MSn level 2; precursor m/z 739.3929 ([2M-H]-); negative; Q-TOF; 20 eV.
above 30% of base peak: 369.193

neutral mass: 370.2005
formula: C20H26N4O3
fragments: 369.193 C20H25N4O3-
